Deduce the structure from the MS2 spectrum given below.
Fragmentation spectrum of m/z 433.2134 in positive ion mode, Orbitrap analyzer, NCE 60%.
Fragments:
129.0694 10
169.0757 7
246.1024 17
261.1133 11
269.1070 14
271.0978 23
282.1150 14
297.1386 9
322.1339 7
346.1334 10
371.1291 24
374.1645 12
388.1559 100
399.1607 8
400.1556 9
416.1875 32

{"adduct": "[M+H]+", "formula": "C27H24N6", "groups": "primary amine; aniline nitrogen; benzene ring; pyridine; imidazole", "smiles": "Nc1ncccc1-c1nc2ccc(-c3ccccc3)nc2n1-c1ccc(C2(N)CCC2)cc1", "name": "miransertib"}
